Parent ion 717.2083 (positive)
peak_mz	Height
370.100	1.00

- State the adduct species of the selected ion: [2M+Na]+
- Candidate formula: C14H16F3N3O4
- Instrument: Bruker timsTOF Pro 2
- Collision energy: 20 eV
- Collision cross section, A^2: 236.3
